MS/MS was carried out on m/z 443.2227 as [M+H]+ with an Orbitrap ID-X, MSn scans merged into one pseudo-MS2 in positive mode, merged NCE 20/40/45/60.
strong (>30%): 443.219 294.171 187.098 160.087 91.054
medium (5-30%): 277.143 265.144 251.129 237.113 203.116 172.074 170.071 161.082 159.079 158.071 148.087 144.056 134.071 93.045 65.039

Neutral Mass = 442.2169
Diagnostic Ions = 91.054 = benzyl/tropylium
Formula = C27H27FN4O
Smiles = O=C(CCc1cn(Cc2ccccc2F)c2ccccc12)N1CCN(c2ccccn2)CC1
Name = 3-{1-[(2-FLUOROPHENYL)METHYL]-1H-INDOL-3-YL}-1-[4-(PYRIDIN-2-YL)PIPERAZIN-1-YL]PROPAN-1-ONE
